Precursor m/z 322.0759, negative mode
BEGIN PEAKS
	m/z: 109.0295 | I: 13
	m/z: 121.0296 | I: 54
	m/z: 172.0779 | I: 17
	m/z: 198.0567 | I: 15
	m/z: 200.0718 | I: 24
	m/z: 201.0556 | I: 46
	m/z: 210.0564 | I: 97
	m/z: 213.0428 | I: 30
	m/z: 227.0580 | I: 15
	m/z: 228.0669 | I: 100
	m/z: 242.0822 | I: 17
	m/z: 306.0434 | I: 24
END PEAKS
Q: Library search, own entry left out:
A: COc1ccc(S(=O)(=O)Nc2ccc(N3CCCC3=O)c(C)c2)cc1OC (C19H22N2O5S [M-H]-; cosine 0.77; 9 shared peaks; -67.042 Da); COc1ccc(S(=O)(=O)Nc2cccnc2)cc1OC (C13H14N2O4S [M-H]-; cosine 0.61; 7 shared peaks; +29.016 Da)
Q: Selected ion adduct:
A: [M-H]-
Q: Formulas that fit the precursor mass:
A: C14H15FN3O3P (-1.0 ppm), C15H17NO5S (+1.3 ppm), C8H17F4N5S2 (-9.2 ppm), C11H19ClN3O4P (+9.3 ppm); 66 CHNOPSFCl formulas within 10 ppm
Q: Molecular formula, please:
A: C15H17NO5S
Q: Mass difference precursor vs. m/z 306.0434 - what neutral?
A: CH4
Q: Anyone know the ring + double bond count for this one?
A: 8
Q: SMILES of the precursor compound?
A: COc1ccc(S(=O)(=O)Nc2ccc(C)c(O)c2)cc1OC
Q: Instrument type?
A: Bruker timsTOF Pro 2
Q: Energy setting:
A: 40 eV
Q: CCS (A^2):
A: 175.4
